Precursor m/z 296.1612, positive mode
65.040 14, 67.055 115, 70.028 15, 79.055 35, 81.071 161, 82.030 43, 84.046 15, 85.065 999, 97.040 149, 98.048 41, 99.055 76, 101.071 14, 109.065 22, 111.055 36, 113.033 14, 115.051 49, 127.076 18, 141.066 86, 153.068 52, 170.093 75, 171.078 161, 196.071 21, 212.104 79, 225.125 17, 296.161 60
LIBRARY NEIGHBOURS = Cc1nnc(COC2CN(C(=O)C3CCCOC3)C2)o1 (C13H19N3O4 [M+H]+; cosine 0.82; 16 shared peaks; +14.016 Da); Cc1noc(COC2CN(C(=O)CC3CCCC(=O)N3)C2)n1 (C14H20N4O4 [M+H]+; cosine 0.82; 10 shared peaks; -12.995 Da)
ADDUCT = [M+H]+
NEUTRAL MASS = 295.1532
CANDIDATE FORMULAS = C14H21N3O4 (+2.4 ppm), C17H20F3N (-2.9 ppm), C14H21F4NO (-6.8 ppm), C11H25N3O4S (-9.0 ppm); 20 CHNOPSFCl formulas within 10 ppm
FORMULA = C14H21N3O4
PRECURSOR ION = C14H22N3O4+
FRAGMENTS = 212.104 C9H14N3O3+, 170.093 C7H12N3O2+, 141.066 C6H9N2O2+, 99.055 C4H7N2O+, 97.040 C4H5N2O+, 85.065 C5H9O+, 81.071 C6H9+, 67.055 C5H7+
SMILES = Cc1nnc(COC2CN(C(=O)CC3CCCCO3)C2)o1
INSTRUMENT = Bruker timsTOF Pro 2
COLLISION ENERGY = 40 eV
CCS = 169.9
